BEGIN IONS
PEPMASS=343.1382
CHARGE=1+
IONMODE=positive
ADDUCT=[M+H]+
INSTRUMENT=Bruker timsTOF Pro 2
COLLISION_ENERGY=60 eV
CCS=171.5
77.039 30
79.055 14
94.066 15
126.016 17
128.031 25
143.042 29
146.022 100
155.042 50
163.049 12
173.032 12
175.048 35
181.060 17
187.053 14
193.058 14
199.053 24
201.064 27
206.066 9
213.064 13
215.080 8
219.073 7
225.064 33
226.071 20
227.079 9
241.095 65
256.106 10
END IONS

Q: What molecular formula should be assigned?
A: C15H17F3N4O2
Q: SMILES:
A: Cc1noc(CC2(O)CCCN(c3cccc(C(F)(F)F)n3)C2)n1
Q: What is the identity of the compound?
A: 3-[(3-methyl-1,2,4-oxadiazol-5-yl)methyl]-1-[6-(trifluoromethyl)pyridin-2-yl]piperidin-3-ol
